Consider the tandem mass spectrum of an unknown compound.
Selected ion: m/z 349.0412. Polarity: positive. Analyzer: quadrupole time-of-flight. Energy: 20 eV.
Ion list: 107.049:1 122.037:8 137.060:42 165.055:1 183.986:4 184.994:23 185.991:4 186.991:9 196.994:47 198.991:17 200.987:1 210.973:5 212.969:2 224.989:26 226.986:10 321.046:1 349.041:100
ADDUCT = [M+H]+
NEUTRAL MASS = 348.0335
PRECURSOR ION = C16H14ClN2O3S+
FRAGMENTS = 224.989 C9H6ClN2OS+, 210.973 C8H4ClN2OS+, 196.994 C8H6ClN2S+, 184.994 C7H6ClN2S+, 137.060 C8H9O2+
FORMULA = C16H13ClN2O3S
RDBE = 11
SMILES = O(C)c1ccccc1OCC(=O)Nc1nc2ccc(Cl)cc2s1
